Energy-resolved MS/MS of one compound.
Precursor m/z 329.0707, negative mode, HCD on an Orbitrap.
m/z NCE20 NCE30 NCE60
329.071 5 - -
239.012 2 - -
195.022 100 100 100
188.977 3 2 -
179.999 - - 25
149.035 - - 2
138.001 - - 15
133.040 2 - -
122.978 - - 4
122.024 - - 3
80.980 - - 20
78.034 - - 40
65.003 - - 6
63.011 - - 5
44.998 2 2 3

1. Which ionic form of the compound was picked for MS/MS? [M-H]-
2. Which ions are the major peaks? 195.022 C8H7N2O2S-; 179.999 C7H4N2O2S-; 78.034 C5H4N-
3. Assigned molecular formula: C15H14N4O3S
4. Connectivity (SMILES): Cn1c(=O)c2cc(C(=O)NCc3cccnc3)sc2n(C)c1=O
